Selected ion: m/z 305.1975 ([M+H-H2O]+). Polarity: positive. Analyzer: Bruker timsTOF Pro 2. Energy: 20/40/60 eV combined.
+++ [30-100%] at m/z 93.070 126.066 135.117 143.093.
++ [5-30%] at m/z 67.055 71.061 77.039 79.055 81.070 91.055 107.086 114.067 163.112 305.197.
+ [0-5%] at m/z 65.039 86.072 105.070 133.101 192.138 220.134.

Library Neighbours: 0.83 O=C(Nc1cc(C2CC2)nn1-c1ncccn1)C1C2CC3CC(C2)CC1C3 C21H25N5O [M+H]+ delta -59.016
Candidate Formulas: C16H26N4O3 (+0.9 ppm), C13H27FN4O4 (-2.6 ppm), C14H31N2O4P (-4.2 ppm), C16H26F4N2 (-7.5 ppm), C16H31FO3S (+9.3 ppm); 18 CHNOPSFCl formulas within 10 ppm
Formula: C16H26N4O3
Groups: amide, alcohol
Smiles: C1C(C(=O)NCc2nc(N(C)C)no2)CC1(O)C1CCCCC1
Name: 3-cyclohexyl-N-{[3-(dimethylamino)-1,2,4-oxadiazol-5-yl]methyl}-3-hydroxycyclobutane-1-carboxamide
